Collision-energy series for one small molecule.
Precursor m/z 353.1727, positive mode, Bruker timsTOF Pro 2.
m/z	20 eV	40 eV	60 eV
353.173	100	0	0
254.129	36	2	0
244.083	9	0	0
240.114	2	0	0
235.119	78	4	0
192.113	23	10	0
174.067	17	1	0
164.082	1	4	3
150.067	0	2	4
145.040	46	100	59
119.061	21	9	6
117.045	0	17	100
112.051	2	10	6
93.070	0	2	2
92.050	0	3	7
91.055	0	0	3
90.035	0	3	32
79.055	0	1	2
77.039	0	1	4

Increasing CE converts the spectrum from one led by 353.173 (C18H21N6O2+) to one led by 117.045 (C7H5N2+).
{"adduct": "[M+H]+", "fragments": "254.129 C15H16N3O+; 235.119 C11H15N4O2+; 192.113 C10H14N3O+; 174.067 C9H8N3O+; 145.040 C8H5N2O+; 119.061 C7H7N2+; 117.045 C7H5N2+", "formula": "C18H20N6O2", "smiles": "Cn1c(C2C(C3CC3)CCN2C(=O)c2ncc3ccccn23)n[nH]c1=O"}
